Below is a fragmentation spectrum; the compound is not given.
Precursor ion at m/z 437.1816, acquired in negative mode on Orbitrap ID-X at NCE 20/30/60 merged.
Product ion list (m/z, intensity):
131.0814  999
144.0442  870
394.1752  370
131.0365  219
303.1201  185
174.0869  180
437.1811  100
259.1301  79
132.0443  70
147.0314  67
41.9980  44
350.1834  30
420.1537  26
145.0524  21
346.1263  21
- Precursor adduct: [M-H]-
- Which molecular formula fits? C23H26N4O5
- Connectivity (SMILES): NC(=O)NCCCC(NC(=O)Cn1ccc2cc(OCc3ccccc3)ccc21)C(=O)O
- Compound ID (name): EiM08-11065
